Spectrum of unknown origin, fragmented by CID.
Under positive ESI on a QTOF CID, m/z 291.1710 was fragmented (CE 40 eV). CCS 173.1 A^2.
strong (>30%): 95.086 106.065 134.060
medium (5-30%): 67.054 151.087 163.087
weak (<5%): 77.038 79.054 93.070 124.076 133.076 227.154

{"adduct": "[M+H]+", "formula": "C16H22N2O3", "smiles": "c1cc(CC)cc(C(=O)NCC2(C(=O)O)CCCCC2)n1"}
